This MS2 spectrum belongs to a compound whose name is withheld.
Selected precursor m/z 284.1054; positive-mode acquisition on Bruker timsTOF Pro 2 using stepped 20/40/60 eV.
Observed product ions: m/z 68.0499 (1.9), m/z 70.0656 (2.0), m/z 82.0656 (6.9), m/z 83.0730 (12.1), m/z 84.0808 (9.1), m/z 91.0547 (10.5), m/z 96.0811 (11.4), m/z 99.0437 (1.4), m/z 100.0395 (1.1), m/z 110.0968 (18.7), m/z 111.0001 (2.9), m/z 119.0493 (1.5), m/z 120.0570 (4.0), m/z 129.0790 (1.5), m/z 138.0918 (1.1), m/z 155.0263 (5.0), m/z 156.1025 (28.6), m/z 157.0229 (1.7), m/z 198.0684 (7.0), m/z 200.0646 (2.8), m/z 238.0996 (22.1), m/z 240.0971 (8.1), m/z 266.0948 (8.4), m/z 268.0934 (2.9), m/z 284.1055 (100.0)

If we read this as [M+H]+, the neutral should be 284.1054 - 1.0073 = 283.0981 Da.
Elemental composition C14H18ClNO3 (+2.1 ppm, RDBE 6), picked from 30 formulas within 10 ppm.
So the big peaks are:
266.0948 C14H17ClNO2+, loss of water (H2O)
238.0996 C13H17ClNO+, loss of formic acid (or H2O + CO) (CH2O2)
198.0684 C10H13ClNO+, loss of C4H6O2
156.1025 C8H14NO2+, loss of C6H5ClO
110.0968 C7H12N+, loss of C7H7ClO3
96.0811 C6H10N+, loss of C8H9ClO3
91.0547 C7H7+, loss of C7H12ClNO3
84.0808 C5H10N+, loss of C9H9ClO3; tetrahydropyridinium (piperidine type)
83.0730 C5H9N+, loss of C9H10ClO3
Formula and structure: C14H18ClNO3; O=C(O)C1CCCN(CCOc2cccc(Cl)c2)C1
